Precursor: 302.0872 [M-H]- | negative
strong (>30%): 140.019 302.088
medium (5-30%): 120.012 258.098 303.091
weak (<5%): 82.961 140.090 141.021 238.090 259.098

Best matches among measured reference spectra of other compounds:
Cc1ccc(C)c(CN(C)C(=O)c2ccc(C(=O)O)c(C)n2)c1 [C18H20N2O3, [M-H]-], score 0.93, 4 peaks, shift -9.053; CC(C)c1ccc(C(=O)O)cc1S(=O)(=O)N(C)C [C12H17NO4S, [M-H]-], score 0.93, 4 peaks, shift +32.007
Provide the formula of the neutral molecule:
C13H18FNO4S
Calc. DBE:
5
Structure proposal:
CC(C)c1ccc(C(=O)O)cc1S(=O)(=O)N(C)CCF
Instrument:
Bruker timsTOF Pro 2
Energy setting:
20 eV
Collision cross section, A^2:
171.4
